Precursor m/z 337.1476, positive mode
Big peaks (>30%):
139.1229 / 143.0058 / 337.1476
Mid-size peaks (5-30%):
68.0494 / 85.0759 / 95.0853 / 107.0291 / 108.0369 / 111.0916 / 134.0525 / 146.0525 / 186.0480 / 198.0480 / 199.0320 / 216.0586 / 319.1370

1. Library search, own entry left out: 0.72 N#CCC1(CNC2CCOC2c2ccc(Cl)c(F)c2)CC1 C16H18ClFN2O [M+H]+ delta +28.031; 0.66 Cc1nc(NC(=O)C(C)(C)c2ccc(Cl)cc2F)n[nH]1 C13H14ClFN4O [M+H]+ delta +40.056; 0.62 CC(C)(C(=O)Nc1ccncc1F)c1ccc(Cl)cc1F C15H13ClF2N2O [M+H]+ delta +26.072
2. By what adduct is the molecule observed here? [M+H]+
3. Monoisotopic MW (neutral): 336.1405
4. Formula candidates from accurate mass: C9H18F2N10S (-0.4 ppm), C18H22ClFN2O (-0.4 ppm), C11H19ClF2N8 (+4.2 ppm); 24 CHNOPSFCl formulas within 5 ppm
5. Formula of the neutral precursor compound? C18H22ClFN2O
6. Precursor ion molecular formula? C18H23ClFN2O+
7. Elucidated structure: C1CC(NC2CCOC2c2ccc(Cl)c(F)c2)CCC1(C)C#N
8. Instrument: Orbitrap ID-X, MSn scans merged into one pseudo-MS2
9. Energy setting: merged NCE 20/30/40/45/60
